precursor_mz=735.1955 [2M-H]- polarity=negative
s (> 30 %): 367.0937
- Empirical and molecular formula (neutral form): C14H19F3N2O4S
- Which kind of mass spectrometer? Bruker timsTOF Pro 2
- Energy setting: 20 eV
- Collision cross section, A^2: 245.3
